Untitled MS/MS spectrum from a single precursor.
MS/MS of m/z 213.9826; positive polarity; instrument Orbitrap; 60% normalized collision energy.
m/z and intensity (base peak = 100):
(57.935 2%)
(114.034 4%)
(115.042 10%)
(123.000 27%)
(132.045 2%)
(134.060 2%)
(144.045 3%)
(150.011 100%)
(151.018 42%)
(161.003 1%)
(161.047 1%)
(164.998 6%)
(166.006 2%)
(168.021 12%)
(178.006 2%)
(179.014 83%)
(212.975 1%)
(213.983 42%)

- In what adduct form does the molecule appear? [M+H]+
- Candidate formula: C9H5Cl2NO
- Identified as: chloroxine
- Annotated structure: Oc1c(Cl)cc(Cl)c2cccnc12
